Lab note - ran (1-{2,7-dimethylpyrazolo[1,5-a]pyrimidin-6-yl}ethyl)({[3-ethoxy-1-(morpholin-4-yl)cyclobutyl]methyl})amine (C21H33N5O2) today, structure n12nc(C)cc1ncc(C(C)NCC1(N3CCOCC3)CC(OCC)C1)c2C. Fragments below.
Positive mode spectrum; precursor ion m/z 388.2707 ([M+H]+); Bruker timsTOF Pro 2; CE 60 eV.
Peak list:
Large [30-100%]: [106.0655 133.0765 147.0921 174.1032]
Medium [5-30%]: [65.0392 77.0389 79.0546 92.0498 94.0654 118.0527 132.0684 159.0795]
Ion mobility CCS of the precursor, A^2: 197.4
